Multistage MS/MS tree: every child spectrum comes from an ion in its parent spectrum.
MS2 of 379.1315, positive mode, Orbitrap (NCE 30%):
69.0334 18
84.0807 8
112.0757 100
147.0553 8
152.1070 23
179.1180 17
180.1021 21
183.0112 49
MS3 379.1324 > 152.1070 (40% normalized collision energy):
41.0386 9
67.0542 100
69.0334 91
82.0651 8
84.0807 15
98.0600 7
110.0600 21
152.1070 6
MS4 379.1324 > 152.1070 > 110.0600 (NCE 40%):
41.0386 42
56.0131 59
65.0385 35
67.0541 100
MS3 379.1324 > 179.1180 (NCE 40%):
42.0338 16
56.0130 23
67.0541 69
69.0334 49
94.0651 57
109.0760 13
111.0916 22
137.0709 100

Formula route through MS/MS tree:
C18H23N2O5S+ -(C9H9NO4S)-> C9H14NO+ -(C3H6)-> C6H8NO+
C18H23N2O5S+ -(C8H8O4S)-> C10H15N2O+
By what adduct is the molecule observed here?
[M+H]+
Which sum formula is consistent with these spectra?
C18H22N2O5S
Connectivity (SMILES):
O=C(NS(=O)(=O)c1ccc2c(c1)CCO2)C1CCN(C(=O)C2CC2)CC1
